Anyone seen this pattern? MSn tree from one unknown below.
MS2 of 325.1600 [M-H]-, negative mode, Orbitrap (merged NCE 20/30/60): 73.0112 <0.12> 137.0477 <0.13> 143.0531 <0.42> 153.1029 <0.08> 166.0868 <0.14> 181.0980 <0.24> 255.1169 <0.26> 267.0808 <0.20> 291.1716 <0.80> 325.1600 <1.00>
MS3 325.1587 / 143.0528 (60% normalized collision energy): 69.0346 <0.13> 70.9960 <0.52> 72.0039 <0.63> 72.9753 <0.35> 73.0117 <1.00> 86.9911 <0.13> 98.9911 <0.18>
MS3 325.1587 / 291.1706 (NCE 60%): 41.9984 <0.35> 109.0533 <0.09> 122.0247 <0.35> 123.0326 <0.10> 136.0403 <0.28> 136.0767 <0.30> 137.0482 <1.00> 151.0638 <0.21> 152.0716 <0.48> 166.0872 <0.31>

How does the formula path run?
C16H25N2O3S-, minus C9H14N2O2 gives C7H11OS-
C16H25N2O3S-, minus H2S gives C16H23N2O3-
1. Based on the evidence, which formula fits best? C16H26N2O3S
2. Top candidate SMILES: C(C)C1SC(CC)C(=O)N(CC(=O)NC2CCCCC2)C1=O
